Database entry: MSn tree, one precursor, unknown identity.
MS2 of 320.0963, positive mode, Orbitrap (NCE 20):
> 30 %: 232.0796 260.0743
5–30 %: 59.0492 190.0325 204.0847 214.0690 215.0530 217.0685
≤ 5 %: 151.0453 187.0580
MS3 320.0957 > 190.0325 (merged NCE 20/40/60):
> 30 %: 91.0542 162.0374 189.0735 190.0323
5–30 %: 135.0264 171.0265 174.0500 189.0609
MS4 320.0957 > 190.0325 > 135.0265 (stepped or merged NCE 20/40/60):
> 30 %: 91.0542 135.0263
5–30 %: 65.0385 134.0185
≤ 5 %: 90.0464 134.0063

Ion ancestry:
C16H18NO4S+ -(C6H10O3)-> C10H8NOS+ -(C2HNO)-> C8H7S+
adduct	[M+H-H2O]+
formula	C16H19NO5S
smiles	CC(=O)OC(C)(C)C(=O)NCC(O)(c1ccco1)c1cccs1
